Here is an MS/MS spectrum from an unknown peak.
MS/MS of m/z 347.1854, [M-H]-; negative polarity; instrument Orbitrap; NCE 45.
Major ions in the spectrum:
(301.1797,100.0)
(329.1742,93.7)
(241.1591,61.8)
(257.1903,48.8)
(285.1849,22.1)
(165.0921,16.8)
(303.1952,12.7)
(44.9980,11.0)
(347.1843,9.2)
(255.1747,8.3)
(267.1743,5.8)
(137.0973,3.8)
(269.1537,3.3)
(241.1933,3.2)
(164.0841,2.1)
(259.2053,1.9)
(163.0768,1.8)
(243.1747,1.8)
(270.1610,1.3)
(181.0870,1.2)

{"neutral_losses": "H2O (water) to 329.1742; CH2O2 (formic acid (or H2O + CO)) to 301.1797", "formula": "C20H28O5", "smiles": "C=C1CC2(C(=O)O)CC1CCC2C1(C)CCCC2(C)C(=O)OC(O)C21"}
